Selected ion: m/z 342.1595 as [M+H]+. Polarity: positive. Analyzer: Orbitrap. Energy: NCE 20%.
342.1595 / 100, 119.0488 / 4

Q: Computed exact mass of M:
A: 341.1528
Q: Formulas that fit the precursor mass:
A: C22H19N3O (-1.7 ppm), C17H19F4N3 (+2.1 ppm), C11H21F6N3O2 (-4.6 ppm); 21 CHNOPSFCl formulas within 5 ppm
Q: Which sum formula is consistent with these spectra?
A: C22H19N3O
Q: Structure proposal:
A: Cc1cccc(C(=O)Nc2c(-c3ccccc3)nc3cc(C)ccn23)c1
